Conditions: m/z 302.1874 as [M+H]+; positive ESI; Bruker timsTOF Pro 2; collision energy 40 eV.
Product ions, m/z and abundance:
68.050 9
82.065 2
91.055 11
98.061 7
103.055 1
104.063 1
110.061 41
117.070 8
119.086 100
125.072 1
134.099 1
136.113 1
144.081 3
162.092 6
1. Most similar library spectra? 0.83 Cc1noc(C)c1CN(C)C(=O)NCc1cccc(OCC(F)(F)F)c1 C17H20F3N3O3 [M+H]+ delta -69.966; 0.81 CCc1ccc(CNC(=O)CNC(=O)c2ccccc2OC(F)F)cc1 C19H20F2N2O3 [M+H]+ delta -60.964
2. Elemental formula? C17H23N3O2
3. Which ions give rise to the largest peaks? 162.092 C10H12NO+; 144.081 C10H10N+; 119.086 C9H11+; 117.070 C9H9+; 110.061 C6H8NO+; 98.061 C5H8NO+; 91.055 C7H7+; 68.050 C4H6N+
4. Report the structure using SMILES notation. Cc1cccc(CCNC(=O)N(C)Cc2c(C)noc2C)c1
